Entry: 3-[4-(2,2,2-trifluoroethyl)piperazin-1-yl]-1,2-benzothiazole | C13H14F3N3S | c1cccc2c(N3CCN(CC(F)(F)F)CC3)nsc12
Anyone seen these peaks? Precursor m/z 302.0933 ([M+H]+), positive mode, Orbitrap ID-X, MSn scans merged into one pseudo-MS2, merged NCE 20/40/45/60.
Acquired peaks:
+++ (above 30% of base peak) at m/z 177.048 [C9H9N2S+] / 302.094 [C13H15F3N3S+].
++ (5-30%) at m/z 56.049 [C3H6N+] / 109.011 / 126.052 [C4H7F3N+] / 134.006 [C7H4NS+] / 136.021 [C7H6NS+].
